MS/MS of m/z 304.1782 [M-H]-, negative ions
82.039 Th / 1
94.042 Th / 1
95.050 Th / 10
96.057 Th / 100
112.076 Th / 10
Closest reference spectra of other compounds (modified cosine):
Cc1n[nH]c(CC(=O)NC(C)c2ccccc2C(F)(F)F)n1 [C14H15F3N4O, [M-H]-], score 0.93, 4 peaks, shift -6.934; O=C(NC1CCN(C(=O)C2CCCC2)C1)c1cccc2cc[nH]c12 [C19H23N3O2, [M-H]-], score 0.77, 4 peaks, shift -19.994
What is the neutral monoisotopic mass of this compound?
305.1852
State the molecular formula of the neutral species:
C15H23N5O2
Which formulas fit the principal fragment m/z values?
112.076 C6H10NO-; 96.057 C4H6N3-; 95.050 C6H7O-
rdbe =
7
Structure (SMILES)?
C1C(NC(=O)Cc2nc(C)n[nH]2)CC1NC(=O)C1CCCC1
Instrument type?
Bruker timsTOF Pro 2
Energy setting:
60 eV
CCS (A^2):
174.8
